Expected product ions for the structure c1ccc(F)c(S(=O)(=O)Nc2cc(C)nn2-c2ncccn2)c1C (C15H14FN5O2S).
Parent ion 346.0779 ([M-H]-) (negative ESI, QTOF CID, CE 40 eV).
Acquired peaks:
89.0397 (0.16)
94.0408 (0.07)
109.0457 (1.00)
148.0565 (0.05)
173.0078 (0.21)
174.0782 (0.05)
326.0709 (0.04)
346.0781 (0.09)
